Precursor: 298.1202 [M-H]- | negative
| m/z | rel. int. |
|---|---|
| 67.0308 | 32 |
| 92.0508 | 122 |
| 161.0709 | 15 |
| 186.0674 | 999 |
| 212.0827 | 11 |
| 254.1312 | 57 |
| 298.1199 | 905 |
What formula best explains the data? C16H17N3O3. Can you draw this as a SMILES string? O=C(O)c1cccc(NC(=O)c2ccn(C3CCCC3)n2)c1. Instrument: Bruker timsTOF Pro 2. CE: 20/40/60 eV combined. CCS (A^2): 183.2.
